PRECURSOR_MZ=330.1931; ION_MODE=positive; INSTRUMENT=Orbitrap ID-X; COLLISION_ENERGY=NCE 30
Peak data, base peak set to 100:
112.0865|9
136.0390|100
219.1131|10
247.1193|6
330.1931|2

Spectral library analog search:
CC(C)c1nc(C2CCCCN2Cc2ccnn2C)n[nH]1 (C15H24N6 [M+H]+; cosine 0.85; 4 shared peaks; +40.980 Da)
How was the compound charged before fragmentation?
[M+H]+
Identify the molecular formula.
C17H23N5O2
Precursor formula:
C17H24N5O2+
What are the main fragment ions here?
219.1131 C12H15N2O2+; 136.0390 C7H6NO2+; 112.0865 C5H10N3+
Elucidated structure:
CCCn1cnnc1C1CCCCN1C(=O)c1ccc(OC)nc1
